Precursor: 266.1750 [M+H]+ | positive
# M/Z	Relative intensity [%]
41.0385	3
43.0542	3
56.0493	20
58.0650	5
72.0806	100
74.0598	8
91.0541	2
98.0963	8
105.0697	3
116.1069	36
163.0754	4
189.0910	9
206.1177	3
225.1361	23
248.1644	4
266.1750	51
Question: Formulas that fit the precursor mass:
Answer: C15H23NO3 (-0.3 ppm), C13H25F2NS (+0.6 ppm), C8H23N7OS (-2.9 ppm), C10H24ClN5O (+3.0 ppm), C9H24N5O2P (+3.6 ppm); 6 CHNOPSFCl formulas within 5 ppm
Question: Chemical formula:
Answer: C15H23NO3
Question: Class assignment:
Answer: Phenol ethers
Question: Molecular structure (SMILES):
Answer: C=CCOc1ccccc1OCC(O)CNC(C)C
Question: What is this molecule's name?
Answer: oxprenolol
Question: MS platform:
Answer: Orbitrap ID-X, MSn scans merged into one pseudo-MS2
Question: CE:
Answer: NCE 20/30/40/60 merged
